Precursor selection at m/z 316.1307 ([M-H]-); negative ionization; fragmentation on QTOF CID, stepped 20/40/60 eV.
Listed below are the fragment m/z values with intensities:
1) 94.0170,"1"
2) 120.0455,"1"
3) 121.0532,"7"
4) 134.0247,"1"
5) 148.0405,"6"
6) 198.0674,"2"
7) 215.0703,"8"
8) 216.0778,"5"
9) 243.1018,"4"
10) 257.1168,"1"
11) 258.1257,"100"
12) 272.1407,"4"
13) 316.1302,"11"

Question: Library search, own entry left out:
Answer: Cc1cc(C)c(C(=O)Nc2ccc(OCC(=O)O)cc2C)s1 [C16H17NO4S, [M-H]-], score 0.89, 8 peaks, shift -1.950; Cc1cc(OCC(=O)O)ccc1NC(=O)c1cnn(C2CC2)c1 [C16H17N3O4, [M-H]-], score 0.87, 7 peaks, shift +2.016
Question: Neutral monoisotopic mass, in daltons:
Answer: 317.1376
Question: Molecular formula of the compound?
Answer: C16H19N3O4
Question: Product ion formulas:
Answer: 272.1407 C15H18N3O2-, 258.1257 C14H16N3O2-, 216.0778 C11H10N3O2-, 148.0405 C8H6NO2-, 121.0532 C7H7NO-
Question: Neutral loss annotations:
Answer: CO2 (carbon dioxide) to 272.1407
Question: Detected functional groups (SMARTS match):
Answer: carboxylic acid; amide; benzene ring; pyrazole
Question: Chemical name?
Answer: 2-{3-methyl-4-[1-(propan-2-yl)-1H-pyrazole-3-amido]phenoxy}acetic acid
Question: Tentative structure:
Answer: Cc1cc(OCC(=O)O)ccc1NC(=O)c1ccn(C(C)C)n1
